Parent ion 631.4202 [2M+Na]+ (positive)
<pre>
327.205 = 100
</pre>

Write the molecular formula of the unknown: C18H28N2O2. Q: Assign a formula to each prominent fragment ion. 327.205 C18H28N2NaO2+. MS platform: Bruker timsTOF Pro 2. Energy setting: 40 eV. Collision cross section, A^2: 243.3.
